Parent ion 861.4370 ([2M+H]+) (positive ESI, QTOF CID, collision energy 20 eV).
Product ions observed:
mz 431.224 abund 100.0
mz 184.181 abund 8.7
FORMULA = C21H30N6O2S
PRECURSOR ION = C42H61N12O4S2+
NAME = 3-(4-ethylpiperazin-1-yl)-N-{5-[(3-methoxyphenyl)methyl]-1,3,4-thiadiazol-2-yl}pyrrolidine-1-carboxamide
SMILES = CCN1CCN(C2CCN(C(=O)Nc3nnc(Cc4cccc(OC)c4)s3)C2)CC1
